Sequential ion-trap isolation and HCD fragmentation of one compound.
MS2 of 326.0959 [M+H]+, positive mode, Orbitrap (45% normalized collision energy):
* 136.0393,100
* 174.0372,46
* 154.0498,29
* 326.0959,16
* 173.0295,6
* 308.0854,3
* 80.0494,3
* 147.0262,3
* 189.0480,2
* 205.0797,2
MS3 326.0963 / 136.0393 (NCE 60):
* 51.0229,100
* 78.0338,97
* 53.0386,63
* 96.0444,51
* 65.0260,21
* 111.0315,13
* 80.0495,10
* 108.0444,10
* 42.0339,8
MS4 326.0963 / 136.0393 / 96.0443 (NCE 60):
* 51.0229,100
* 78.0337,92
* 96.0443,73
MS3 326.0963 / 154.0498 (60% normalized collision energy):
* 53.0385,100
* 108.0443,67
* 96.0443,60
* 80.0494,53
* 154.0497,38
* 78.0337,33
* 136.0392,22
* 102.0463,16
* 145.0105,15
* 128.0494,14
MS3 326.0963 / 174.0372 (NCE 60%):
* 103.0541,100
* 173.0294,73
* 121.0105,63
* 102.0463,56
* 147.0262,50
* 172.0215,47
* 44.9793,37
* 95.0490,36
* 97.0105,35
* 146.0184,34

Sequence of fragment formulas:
C17H16N3O2S+, minus C10H10N2S gives C7H6NO2+, minus C2O gives C5H6NO+
C17H16N3O2S+, minus C7H8N2O2 gives C10H8NS+
Formula	C17H15N3O2S
Smiles	c1ccnc(OC)c1C(=O)NCc1cncc(-c2ccsc2)c1
